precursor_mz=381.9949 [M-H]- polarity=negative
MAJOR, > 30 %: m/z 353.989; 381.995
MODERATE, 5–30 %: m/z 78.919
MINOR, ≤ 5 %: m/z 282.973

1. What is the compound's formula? C16H10BrN5O2
2. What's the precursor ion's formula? C16H9BrN5O2-
3. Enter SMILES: O=C(Nc1cccc(-c2nnn[nH]2)c1)c1cc2cc(Br)ccc2o1
4. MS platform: Bruker timsTOF Pro 2
5. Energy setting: 20 eV
6. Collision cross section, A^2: 191.3
